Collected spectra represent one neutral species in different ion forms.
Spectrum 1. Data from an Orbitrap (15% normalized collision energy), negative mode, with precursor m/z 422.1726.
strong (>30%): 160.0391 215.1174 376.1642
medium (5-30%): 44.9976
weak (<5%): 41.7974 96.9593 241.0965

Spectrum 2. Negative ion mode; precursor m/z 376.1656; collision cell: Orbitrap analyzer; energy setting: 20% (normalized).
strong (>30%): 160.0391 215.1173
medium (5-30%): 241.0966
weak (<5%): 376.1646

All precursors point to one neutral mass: 377.1744 from 422.1726 as [M+HCOO]-; 377.1729 from 376.1656 as [M-H]-.
{"formula": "C22H23N3O3", "fragments": "from the [M-H]- precursor, 241.0966 C14H13N2O2-, 215.1173 C13H15N2O-, 160.0391 C9H6NO2-", "name": "EiM08-38448", "smiles": "CC(C)Cn1nc(CC(=O)NCC(=O)c2ccccc2)c2ccccc2c1=O"}
